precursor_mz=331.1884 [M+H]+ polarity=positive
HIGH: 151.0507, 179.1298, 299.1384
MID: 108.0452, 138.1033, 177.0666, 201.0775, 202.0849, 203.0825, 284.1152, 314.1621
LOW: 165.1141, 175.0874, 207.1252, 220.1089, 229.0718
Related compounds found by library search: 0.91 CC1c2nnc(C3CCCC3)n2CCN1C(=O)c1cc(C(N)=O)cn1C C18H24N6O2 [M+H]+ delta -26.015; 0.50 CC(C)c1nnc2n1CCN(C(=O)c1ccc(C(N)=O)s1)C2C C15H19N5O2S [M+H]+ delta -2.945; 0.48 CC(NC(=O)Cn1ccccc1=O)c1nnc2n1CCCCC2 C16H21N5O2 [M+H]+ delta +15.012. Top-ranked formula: C16H22N6O2. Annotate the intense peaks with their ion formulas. 314.1621 C16H20N5O2+, 299.1384 C15H17N5O2+, 179.1298 C9H15N4+, 151.0507 C7H7N2O2+, 108.0452 C6H6NO+. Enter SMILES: CC(C)c1nnc2n1CCN(C(=O)c1cc(C(N)=O)cn1C)C2C. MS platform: Bruker timsTOF Pro 2. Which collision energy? 40 eV. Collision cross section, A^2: 186.0.
